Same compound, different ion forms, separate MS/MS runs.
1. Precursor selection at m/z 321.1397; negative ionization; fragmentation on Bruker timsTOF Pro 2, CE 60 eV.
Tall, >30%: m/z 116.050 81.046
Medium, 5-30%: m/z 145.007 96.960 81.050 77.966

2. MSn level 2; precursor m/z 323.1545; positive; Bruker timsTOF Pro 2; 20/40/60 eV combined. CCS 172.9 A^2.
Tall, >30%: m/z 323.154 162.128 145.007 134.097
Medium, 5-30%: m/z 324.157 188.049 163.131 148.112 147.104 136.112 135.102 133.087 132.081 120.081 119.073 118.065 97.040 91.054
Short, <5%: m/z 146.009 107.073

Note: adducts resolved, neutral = 322.1470 from 321.1397 as [M-H]-, 322.1472 from 323.1545 as [M+H]+.
Proposed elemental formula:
C15H22N4O2S
Assign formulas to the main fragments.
from the [M-H]- precursor, 145.007 C4H5N2O2S-; 116.050 C8H6N-; 81.046 C4H5N2-; 77.966 NO2S-
SMILES:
CCN(CCNS(=O)(=O)c1cnn(C)c1)c1ccccc1C
